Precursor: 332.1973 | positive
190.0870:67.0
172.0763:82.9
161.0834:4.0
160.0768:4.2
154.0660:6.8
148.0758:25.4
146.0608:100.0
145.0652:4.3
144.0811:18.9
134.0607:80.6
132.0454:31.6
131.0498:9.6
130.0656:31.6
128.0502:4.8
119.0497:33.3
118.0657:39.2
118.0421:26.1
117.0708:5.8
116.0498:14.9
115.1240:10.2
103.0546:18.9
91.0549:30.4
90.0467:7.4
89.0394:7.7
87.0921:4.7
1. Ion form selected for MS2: [M+H]+
2. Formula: C18H25N3O3
3. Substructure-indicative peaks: 91.0549 = benzyl/tropylium
4. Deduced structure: CN1CCCN(C(=O)C(C)(O)CN2Cc3ccccc3C2=O)CC1
5. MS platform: Bruker timsTOF Pro 2
6. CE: 60 eV
7. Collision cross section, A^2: 172.7
